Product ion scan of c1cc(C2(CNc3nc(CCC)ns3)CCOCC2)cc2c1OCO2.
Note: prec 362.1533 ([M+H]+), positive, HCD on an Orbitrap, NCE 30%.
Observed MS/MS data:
+++, >30%: m/z 144.059	173.060	201.091
++, 5-30%: m/z 135.044	143.049	145.065	171.081	175.076	362.154
+, <5%: m/z 97.065	143.086	156.059	159.081	189.091	219.102	240.117
